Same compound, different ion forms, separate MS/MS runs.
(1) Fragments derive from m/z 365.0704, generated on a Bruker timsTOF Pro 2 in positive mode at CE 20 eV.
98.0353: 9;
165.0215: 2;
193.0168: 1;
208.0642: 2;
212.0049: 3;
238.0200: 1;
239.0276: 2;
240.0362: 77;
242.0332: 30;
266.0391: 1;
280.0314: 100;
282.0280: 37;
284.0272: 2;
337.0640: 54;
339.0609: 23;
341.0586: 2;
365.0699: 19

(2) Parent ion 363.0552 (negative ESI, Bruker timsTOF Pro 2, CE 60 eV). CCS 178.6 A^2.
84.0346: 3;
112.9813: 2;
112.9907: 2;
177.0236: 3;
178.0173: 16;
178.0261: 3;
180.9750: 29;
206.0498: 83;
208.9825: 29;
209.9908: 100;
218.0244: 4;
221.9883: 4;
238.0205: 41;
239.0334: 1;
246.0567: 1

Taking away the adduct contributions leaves 364.0631 from 365.0704 as [M+H]+, 364.0625 from 363.0552 as [M-H]-.
Empirical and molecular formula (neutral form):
C13H13ClN8OS
Fragment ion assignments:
from the [M+H]+ precursor, 280.0314 C12H11ClN3OS+; 240.0362 C10H11ClN3S+
Give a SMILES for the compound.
n1nn[nH]c1NC(=O)CSc1nnc(-c2cccc(Cl)c2)n1CC
